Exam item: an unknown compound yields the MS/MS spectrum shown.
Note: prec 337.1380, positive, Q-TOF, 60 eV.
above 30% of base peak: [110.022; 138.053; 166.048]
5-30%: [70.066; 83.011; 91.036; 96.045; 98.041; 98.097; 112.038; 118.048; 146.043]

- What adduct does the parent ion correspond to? [M+H]+
- Which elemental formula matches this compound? C14H19F3N2O4
- SMILES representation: CC(CN(C(=O)C1CC(=O)N(CC(F)(F)F)C1)C1CC1)C(=O)O
- Structure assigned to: 3-{N-cyclopropyl-1-[5-oxo-1-(2,2,2-trifluoroethyl)pyrrolidin-3-yl]formamido}-2-methylpropanoic acid
